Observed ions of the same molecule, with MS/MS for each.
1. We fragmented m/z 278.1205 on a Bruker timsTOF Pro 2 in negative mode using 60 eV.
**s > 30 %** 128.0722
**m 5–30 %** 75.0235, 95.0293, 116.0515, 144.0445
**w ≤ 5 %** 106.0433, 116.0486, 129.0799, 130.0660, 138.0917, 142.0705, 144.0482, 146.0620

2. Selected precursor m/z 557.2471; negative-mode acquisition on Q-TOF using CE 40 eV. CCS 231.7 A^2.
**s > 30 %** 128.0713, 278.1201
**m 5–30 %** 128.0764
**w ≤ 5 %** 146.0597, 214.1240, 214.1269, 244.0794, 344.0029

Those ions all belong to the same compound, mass 279.1278 from 278.1205 as [M-H]-, 279.1272 from 557.2471 as [2M-H]-.
What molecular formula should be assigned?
C15H18FNO3
Fragment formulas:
from the [2M-H]- precursor, 278.1201 C15H17FNO3-, 214.1240 C14H16NO-, 128.0713 C6H10NO2-
Give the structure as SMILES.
O=C(CCc1ccccc1F)NC1(C(=O)O)CCCC1
Compound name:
1-[3-(2-fluorophenyl)propanamido]cyclopentane-1-carboxylic acid
